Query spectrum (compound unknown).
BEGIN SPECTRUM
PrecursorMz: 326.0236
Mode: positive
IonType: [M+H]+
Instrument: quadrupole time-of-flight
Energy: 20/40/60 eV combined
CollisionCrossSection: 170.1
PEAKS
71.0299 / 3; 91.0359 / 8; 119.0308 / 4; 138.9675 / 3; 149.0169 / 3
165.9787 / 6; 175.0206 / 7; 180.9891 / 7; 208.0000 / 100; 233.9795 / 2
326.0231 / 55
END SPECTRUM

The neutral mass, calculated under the [M+H]+ assumption, is 326.0236 - 1.0073 = 325.0163 Da.
Mass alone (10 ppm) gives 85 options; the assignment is C13H9F2N3OS2, error +2.5 ppm, RDBE 10.
Fragment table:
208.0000 C8H6N3S2+, loss of C5H4F2O
119.0308 C5H5F2O+, loss of C8H5N3S2
91.0359 C4H5F2+, loss of C9H5N3OS2
What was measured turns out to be O=C(Nc1nc2ccc3scnc3c2s1)C1CC(F)(F)C1, i.e. C13H9F2N3OS2.
